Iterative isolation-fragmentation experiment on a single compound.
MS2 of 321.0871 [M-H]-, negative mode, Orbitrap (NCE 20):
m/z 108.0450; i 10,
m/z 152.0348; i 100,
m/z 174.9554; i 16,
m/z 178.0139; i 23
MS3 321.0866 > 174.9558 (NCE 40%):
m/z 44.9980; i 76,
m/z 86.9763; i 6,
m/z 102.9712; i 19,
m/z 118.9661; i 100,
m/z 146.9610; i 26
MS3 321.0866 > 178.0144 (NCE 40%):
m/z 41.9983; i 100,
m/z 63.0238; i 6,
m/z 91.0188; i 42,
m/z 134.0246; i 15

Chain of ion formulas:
C18H13N2O4- -(C10H9N)-> C8H4NO4-
Question: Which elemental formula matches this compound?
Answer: C18H14N2O4
Question: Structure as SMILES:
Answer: O=C(Nc1cc(O)cc(C(=O)O)c1)Nc1ccc2ccccc2c1
Question: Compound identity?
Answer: FzM1.8
